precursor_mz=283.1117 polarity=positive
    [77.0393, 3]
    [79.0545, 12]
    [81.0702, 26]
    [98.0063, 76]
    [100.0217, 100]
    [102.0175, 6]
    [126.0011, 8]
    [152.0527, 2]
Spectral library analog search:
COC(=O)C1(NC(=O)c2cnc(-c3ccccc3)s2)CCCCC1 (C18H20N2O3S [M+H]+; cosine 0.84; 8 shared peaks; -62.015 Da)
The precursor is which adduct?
[M+H]+
Possible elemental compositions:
C13H18N2O3S (+2.2 ppm), C12H20ClFO4 (+3.6 ppm), C11H23O4PS (-3.7 ppm), C16H14F4 (+4.5 ppm), C11H15FN6S (-6.6 ppm); 30 CHNOPSFCl formulas within 10 ppm
Give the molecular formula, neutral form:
C13H18N2O3S
PRECURSOR_FORMULA:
C13H19N2O3S+
Annotate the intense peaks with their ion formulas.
100.0217 C4H6NS+; 98.0063 C4H4NS+; 81.0702 C6H9+
Structure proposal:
N(C(=O)c1cnc(C)s1)C1(C(=O)OC)CCCCC1
Instrument:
Bruker timsTOF Pro 2
Which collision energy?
60 eV
CCS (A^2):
170.9
